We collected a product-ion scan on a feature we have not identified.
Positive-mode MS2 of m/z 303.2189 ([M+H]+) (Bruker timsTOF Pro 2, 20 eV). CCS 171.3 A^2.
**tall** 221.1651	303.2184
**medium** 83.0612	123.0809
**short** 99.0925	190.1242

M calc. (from [M+H]+): 303.2189 - 1.0073 = 302.2116 Da
Of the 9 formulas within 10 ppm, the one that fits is C17H26N4O (+3.2 ppm, RDBE 7).
Which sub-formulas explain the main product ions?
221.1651 C13H21N2O+, loss of C4H6N2
123.0809 C8H11O+, loss of C9H16N4
83.0612 C4H7N2+, loss of C13H20N2O
Pieces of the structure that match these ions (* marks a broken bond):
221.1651 *C1CN(C(=O)C2=CCCCCC2)CCN1C
123.0809 *C(=O)C1=CCCCCC1
83.0612 *c1nccn1C
We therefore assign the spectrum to CN1CCN(C(=O)C2=CCCCCC2)CC1c1nccn1C, a compound of formula C17H26N4O.
Spatial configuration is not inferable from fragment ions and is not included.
